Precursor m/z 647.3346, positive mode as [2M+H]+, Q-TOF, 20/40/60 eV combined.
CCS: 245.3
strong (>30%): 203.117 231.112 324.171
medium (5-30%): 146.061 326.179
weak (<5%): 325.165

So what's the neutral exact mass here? 323.1634. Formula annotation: C19H21N3O2. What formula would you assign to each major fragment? 324.171 C19H22N3O2+; 231.112 C13H15N2O2+; 203.117 C12H15N2O+; 146.061 C9H8NO+. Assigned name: 2-methyl-N-phenyl-2-{[2-(pyridin-3-yl)cyclopropyl]formamido}propanamide. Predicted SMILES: CC(C)(NC(=O)C1CC1c1cccnc1)C(=O)Nc1ccccc1.
